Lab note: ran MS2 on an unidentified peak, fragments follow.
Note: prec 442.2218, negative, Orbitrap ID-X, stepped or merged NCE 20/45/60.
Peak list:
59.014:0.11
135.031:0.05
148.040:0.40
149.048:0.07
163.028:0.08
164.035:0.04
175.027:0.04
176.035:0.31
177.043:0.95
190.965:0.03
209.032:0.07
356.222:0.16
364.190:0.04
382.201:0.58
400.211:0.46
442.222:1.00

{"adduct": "[M-H]-", "neutral_mass": "443.2308", "precursor_ion": "C25H32NO6-", "diagnostic_ions": "59.014 = acetate or sugar cross-ring ion", "formula": "C25H33NO6", "rdbe": "10", "smiles": "O=C(C)OC1CC2(C)C(CCC(C)C23Cc2c(O)cc4c(c2O3)CNC4=O)C(C)(C)C1O", "name": "Stachyin A"}
